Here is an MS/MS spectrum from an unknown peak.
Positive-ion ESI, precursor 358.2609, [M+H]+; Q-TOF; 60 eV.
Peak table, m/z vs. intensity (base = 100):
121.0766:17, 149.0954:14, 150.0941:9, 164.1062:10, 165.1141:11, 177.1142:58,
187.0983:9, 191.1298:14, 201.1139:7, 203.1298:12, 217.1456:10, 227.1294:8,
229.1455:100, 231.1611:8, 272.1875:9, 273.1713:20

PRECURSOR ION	C20H32N5O+
FORMULA	C20H31N5O
SMILES	O=C(CC1CCN(c2cc(N3CCCC3)ncn2)CC1)NC1CCCC1
NAME	N-cyclopentyl-2-{1-[6-(pyrrolidin-1-yl)pyrimidin-4-yl]piperidin-4-yl}acetamide
